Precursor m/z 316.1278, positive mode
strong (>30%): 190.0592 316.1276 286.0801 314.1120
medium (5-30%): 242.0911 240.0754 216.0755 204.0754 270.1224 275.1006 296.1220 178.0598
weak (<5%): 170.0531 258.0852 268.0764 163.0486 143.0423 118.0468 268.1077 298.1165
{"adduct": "[M+H]+", "neutral_mass": "315.1195", "candidate_formulas": "C11H18ClN7O2 (-1.7 ppm), C14H16F3N3O2 (+3.4 ppm), C16H17N3O4 (-4.4 ppm), C9H17ClF3N7 (+6.1 ppm), C12H24F2NO2PS (-8.9 ppm); 44 CHNOPSFCl formulas within 10 ppm", "formula": "C14H16F3N3O2", "precursor_ion": "C14H17F3N3O2+", "smiles": "Cc1cc(C(F)(F)F)nc(N2CCC3(CCOC3=O)CC2)n1", "instrument": "Bruker timsTOF Pro 2", "collision_energy": "40 eV", "ccs": "165.3"}
